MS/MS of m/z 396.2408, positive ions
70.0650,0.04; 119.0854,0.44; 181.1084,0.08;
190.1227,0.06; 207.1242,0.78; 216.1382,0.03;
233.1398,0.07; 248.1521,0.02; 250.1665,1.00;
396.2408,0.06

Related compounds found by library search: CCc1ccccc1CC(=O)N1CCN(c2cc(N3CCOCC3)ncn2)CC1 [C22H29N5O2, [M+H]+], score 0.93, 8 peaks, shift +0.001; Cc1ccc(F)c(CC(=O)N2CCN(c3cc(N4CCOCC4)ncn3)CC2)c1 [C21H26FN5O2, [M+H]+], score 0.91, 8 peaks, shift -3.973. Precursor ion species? [M+H]+. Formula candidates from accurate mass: C20H34N3O3P (-0.6 ppm), C16H31F2N5O4 (-2.2 ppm), C14H34ClN9S (-2.8 ppm), C22H29N5O2 (+3.5 ppm); 18 CHNOPSFCl formulas within 5 ppm. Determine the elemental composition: C22H29N5O2. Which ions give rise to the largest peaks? 250.1665 C12H20N5O+, 233.1398 C12H17N4O+, 207.1242 C10H15N4O+, 181.1084 C8H13N4O+, 119.0854 C9H11+. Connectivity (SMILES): C1CN(c2cc(N3CCN(C(=O)Cc4cccc(CC)c4)CC3)ncn2)CCO1. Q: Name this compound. 2-(3-ethylphenyl)-1-{4-[6-(morpholin-4-yl)pyrimidin-4-yl]piperazin-1-yl}ethan-1-one. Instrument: Orbitrap ID-X. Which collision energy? NCE 45%.
